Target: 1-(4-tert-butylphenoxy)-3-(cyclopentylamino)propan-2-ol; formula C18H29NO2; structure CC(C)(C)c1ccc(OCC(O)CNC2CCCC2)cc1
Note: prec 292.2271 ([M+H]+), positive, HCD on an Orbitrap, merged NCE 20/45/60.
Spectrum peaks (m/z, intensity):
strong (>30%): 292.227
medium (5-30%): 56.049 57.070 69.070 74.060 105.069 133.064 189.127
